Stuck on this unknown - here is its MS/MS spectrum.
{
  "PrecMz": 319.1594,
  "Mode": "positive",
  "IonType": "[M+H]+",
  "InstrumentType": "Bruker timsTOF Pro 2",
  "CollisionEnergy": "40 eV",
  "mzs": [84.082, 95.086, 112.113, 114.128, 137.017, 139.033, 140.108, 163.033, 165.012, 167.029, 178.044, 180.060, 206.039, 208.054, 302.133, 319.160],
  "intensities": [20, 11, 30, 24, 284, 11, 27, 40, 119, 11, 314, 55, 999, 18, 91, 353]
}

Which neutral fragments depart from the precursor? H3N (ammonia) to 302.133. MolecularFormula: C16H22N4OS. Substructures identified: amide, aniline nitrogen, thiophene, pyrimidine. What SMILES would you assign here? C(=O)(c1sc2nc(C)nc(N)c2c1C)N1CCCCC(C)C1. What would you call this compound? 2,5-dimethyl-6-(3-methylazepane-1-carbonyl)thieno[2,3-d]pyrimidin-4-amine.
